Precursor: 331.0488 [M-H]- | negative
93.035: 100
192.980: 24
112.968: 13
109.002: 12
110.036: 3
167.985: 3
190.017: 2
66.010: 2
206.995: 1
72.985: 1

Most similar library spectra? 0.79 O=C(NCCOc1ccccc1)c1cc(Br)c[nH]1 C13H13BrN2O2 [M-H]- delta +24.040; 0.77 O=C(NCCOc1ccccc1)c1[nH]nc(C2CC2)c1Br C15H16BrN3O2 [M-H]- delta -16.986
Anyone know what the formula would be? C12H11F3N4O2S
Which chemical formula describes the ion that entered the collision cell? C12H10F3N4O2S-
Fragment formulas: 192.980 C4F3N4S-; 93.035 C6H5O-
Precursor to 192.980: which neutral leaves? C8H10O2
Which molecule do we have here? 1-(2-phenoxyethyl)-3-[5-(trifluoromethyl)-1,3,4-thiadiazol-2-yl]urea
Which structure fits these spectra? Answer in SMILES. O=C(NCCOc1ccccc1)Nc1nnc(C(F)(F)F)s1
Instrument: Bruker timsTOF Pro 2
Energy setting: 60 eV
Collision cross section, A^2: 170.2
